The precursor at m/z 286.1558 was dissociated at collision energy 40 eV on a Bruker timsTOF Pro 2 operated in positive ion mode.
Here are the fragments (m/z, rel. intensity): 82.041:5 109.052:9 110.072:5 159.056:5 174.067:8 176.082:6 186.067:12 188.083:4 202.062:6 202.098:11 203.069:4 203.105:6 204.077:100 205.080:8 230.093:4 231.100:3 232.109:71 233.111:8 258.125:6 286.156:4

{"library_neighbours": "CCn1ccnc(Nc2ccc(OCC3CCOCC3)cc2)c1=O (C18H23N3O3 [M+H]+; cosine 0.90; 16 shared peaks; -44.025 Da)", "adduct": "[M+H]+", "formula": "C16H19N3O2", "fragments": "232.109 C12H14N3O2+, 204.077 C10H10N3O2+, 186.067 C10H8N3O+", "groups": "aniline nitrogen; benzene ring", "smiles": "CCn1ccnc(Nc2ccc(OCC3CC3)cc2)c1=O"}
